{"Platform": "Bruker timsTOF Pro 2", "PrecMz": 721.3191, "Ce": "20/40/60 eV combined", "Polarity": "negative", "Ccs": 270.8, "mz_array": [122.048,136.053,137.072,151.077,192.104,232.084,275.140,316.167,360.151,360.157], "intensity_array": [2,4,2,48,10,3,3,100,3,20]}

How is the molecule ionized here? [2M-H]-. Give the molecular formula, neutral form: C18H23N3O5. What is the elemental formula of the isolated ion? C36H45N6O10-. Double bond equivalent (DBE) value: 9. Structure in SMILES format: COc1cc(OC)cc(C(C(=O)O)N2CCCC(c3nc(C)no3)C2)c1.
